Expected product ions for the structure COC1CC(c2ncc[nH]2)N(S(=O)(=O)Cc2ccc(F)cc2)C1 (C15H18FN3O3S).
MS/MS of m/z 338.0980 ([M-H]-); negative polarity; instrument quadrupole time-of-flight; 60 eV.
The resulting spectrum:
mass/charge | Height
63.962 | 232
78.973 | 159
80.049 | 24
92.026 | 82
93.046 | 25
95.031 | 32
105.046 | 999
107.061 | 172
117.045 | 31
121.041 | 78
123.057 | 27
132.057 | 223
134.071 | 110
166.097 | 26
CCS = 170.4
